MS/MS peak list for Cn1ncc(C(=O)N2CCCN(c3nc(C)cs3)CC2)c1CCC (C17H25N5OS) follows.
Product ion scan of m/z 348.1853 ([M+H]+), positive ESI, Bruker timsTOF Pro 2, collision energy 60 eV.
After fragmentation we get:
80.050|4 "C5H6N+";81.022|5;82.066|5 "C5H8N+";83.061|4 "C4H7N2+";92.050|6 "C6H6N+";94.053|7 "C5H6N2+";95.061|15 "C5H7N2+";106.066|4 "C7H8N+"
118.053|4 "C7H6N2+";121.040|7 "C6H5N2O+";121.077|7 "C7H9N2+";122.048|30;123.056|24 "C6H7N2O+";123.093|16 "C7H11N2+";133.077|16 "C8H9N2+";151.087|100 "C8H11N2O+"
